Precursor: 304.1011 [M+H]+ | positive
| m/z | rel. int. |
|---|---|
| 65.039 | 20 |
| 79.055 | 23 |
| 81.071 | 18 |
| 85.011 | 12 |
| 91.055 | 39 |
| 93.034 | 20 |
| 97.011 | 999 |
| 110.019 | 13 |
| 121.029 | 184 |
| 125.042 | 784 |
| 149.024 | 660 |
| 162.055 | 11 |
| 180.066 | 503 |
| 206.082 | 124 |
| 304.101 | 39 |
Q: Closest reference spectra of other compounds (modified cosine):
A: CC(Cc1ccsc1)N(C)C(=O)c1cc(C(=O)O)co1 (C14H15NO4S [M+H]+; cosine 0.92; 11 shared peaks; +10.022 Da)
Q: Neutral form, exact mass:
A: 303.0929
Q: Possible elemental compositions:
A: C9H23ClN3O2PS (+0.4 ppm), C14H11F2N5O (+2.2 ppm), C16H17NO3S (+3.0 ppm), C12H16F2N3O2P (-3.3 ppm), C9H14FN7O2S (+8.1 ppm); 45 CHNOPSFCl formulas within 10 ppm
Q: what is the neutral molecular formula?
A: C16H17NO3S
Q: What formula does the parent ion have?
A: C16H18NO3S+
Q: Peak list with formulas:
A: 149.024 C8H5O3+; 125.042 C7H9S+; 97.011 C5H5S+
Q: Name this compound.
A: 3-{methyl[1-(thiophen-3-yl)propan-2-yl]carbamoyl}benzoic acid
Q: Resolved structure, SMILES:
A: CC(Cc1ccsc1)N(C)C(=O)c1cccc(C(=O)O)c1
Q: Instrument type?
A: Bruker timsTOF Pro 2
Q: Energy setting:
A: stepped 20/40/60 eV
Q: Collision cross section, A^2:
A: 166.9
